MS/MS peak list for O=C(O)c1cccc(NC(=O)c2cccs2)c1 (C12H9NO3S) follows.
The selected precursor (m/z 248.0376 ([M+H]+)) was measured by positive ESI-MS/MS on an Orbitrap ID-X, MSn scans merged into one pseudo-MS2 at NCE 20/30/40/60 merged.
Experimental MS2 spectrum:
	110.9899 = 999 = C5H3OS+
	230.0270 = 733 = C12H8NO2S+
	169.0522 = 265
	248.0376 = 169 = C12H10NO3S+
	202.0321 = 164 = C11H8NOS+
	82.9949 = 105 = C4H3S+
	140.0494 = 97
	170.0601 = 92
	141.0572 = 75
	115.0542 = 63
	114.0463 = 53
	201.0243 = 44 = C11H7NOS+
	120.0443 = 37 = C7H6NO+
	94.0287 = 33
	65.0385 = 28
	164.0342 = 27 = C8H6NO3+
